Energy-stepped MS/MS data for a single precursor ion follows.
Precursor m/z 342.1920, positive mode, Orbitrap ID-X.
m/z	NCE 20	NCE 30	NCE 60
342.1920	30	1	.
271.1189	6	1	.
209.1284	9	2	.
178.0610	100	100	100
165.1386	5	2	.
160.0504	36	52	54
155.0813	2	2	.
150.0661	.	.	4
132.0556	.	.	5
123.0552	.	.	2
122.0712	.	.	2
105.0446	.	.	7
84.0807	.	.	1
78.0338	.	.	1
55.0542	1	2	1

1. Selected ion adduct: [M+H]+
2. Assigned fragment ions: 160.0504 C8H6N3O+
3. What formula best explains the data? C18H23N5O2
4. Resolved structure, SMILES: Cc1ccn2ncc(C(=O)N3CCCC(C(=O)NCC4CC4)C3)c2n1
